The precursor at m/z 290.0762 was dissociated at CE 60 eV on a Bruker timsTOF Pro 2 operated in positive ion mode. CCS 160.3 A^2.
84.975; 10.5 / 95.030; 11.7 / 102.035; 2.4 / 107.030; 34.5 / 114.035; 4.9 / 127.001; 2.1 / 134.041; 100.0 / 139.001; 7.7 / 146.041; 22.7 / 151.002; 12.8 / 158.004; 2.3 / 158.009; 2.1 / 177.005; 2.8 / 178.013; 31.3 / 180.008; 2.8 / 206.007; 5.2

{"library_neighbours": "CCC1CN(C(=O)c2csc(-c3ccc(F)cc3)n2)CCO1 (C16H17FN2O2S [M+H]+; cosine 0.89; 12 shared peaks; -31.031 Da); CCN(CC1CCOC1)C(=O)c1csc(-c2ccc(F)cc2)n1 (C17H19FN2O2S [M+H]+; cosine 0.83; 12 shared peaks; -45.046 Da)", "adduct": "[M+H]+", "neutral_mass": "289.0685", "candidate_formulas": "C14H12FN3OS (+1.4 ppm), C7H20N3O3PS2 (+1.9 ppm), C6H11ClF3N7O (+8.1 ppm), C8H17ClFN3O3S (+9.0 ppm); 44 CHNOPSFCl formulas within 10 ppm", "formula": "C14H12FN3OS", "precursor_ion": "C14H13FN3OS+", "fragments": "206.007 C10H5FNOS+, 178.013 C9H5FNS+, 95.030 C6H4F+", "smiles": "CN(CCC#N)C(=O)c1csc(-c2ccccc2F)n1"}
